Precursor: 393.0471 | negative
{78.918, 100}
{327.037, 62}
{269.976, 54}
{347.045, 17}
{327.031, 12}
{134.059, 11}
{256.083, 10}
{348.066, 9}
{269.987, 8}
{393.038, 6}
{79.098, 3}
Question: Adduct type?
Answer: [M+HCOO]-
Question: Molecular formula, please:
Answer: C13H18BrFN2O3
Question: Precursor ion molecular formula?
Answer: C14H19BrFN2O5-
Question: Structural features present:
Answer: methoxy; urea; benzene ring; aryl bromide
Question: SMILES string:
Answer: COc1cc(CNC(=O)NCCCF)cc(Br)c1OC
Question: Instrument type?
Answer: Bruker timsTOF Pro 2
Question: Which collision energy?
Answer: 20/40/60 eV combined
Question: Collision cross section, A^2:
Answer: 182.0
